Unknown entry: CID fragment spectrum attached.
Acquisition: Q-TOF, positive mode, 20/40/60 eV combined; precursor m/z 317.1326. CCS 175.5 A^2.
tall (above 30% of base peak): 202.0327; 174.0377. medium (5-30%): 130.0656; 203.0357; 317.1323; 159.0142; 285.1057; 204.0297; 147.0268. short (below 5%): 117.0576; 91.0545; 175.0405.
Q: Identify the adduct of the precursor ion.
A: [M+H]+
Q: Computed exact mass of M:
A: 316.1245
Q: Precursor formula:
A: C17H21N2O2S+
Q: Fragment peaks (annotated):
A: 202.0327 C11H8NOS+; 174.0377 C10H8NS+; 159.0142 C9H5NS+
Q: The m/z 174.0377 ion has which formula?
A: C10H8NS+
Q: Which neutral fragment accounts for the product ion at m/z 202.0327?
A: C6H13NO
Q: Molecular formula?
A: C17H20N2O2S
Q: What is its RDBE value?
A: 9
Q: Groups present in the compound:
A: amide, methoxy, benzene ring, thiazole
Q: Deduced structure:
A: COCCN(C(=O)c1csc(-c2ccc(C)cc2)n1)C1CC1
Q: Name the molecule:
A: N-cyclopropyl-N-(2-methoxyethyl)-2-(4-methylphenyl)-1,3-thiazole-4-carboxamide
